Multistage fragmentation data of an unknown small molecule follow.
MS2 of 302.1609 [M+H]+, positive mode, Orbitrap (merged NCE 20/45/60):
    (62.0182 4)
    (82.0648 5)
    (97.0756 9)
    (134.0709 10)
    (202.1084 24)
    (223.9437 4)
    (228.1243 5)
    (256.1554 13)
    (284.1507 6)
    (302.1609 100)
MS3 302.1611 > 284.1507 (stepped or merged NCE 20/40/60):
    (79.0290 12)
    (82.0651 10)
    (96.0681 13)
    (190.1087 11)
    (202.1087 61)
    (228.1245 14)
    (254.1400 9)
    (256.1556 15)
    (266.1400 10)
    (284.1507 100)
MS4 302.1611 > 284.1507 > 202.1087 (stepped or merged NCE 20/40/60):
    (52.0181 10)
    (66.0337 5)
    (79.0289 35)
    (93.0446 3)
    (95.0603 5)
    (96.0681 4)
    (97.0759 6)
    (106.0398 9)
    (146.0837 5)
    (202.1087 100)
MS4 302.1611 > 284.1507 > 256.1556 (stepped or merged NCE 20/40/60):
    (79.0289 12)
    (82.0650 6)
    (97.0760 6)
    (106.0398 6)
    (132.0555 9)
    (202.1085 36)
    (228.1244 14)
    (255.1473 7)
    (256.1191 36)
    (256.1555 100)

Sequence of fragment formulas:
C15H20N5O2+ -(H2O)-> C15H18N5O+ -(C5H6O)-> C10H12N5+
C15H20N5O2+ -(H2O)-> C15H18N5O+ -(CO)-> C14H18N5+
Question: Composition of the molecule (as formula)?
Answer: C15H19N5O2
Question: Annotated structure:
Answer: Cc1cc(C)n(-c2ccc(N3CCCC(C(=O)O)C3)nn2)n1
